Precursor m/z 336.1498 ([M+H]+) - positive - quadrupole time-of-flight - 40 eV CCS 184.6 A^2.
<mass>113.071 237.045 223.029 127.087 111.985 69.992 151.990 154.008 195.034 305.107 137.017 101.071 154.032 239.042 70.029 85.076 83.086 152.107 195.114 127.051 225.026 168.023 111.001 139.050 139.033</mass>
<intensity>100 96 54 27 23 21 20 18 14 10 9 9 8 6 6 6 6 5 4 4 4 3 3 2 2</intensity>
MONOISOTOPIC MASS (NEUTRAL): 335.1416. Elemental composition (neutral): C15H21N5O2S. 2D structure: CN1CCN(C(=O)c2nnc(-c3cscn3)o2)CC1C(C)(C)C.
